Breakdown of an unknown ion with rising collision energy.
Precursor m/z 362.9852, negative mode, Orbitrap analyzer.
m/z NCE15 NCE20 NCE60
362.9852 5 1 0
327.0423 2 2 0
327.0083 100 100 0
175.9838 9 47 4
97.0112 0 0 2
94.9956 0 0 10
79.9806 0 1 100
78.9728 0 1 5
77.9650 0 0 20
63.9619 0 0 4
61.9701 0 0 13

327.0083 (C10H10F3N2O3S2-) is most intense at low collision energy but is overtaken by 79.9806 (H2NO2S-) at high collision energy.
Ion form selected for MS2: [M+Cl]-
Annotate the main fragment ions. 327.0083 C10H10F3N2O3S2-, 175.9838 C5H6NO2S2-, 79.9806 H2NO2S-, 77.9650 NO2S-, 61.9701 NOS-
Neutral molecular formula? C10H11F3N2O3S2
Propose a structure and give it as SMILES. NS(=O)(=O)c1ccc(CC(=O)NC2(C(F)(F)F)CC2)s1
